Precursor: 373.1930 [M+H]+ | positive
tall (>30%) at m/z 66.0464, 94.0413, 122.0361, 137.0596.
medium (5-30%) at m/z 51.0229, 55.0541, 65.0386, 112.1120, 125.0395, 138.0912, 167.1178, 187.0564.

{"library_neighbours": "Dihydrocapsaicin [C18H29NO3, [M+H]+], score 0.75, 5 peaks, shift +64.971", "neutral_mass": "372.1861", "candidate_formulas": "C18H26F2N2O4 (-0.9 ppm), C19H27F3N2S (+2.7 ppm), C17H24N8S (+3.4 ppm); 34 CHNOPSFCl formulas within 5 ppm", "formula": "C18H26F2N2O4", "smiles": "COc1ccc(CNC(=O)N2CCCC(C)(OC)CC2)cc1OC(F)F", "instrument": "Orbitrap ID-X, MSn scans merged into one pseudo-MS2", "collision_energy": "NCE 15/20/40/60 merged"}
